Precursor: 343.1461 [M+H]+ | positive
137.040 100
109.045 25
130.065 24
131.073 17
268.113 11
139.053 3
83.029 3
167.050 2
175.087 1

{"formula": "C19H19FN2O3", "groups": "amide, tertiary amine, benzene ring, aryl fluoride", "smiles": "NC(=O)C1Cc2ccccc2CN1Cc1cc(F)cc2c1OCOC2", "instrument": "Bruker timsTOF Pro 2", "collision_energy": "40 eV", "ccs": "176.1"}
